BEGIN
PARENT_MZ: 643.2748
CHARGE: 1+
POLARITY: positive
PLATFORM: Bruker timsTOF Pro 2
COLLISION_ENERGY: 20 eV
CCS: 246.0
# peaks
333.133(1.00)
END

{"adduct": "[2M+Na]+", "formula": "C17H18N4O2"}
